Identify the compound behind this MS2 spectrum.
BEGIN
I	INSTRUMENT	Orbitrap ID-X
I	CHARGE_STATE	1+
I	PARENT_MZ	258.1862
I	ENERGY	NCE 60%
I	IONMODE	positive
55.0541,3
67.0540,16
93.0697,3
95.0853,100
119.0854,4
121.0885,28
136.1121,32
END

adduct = [M+H]+
precursor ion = C17H24NO+
formula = C17H23NO
rdbe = 7
groups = amide; benzene ring
smiles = Cc1cc(C)c(NC(=O)C2CC3CCC2C3)c(C)c1
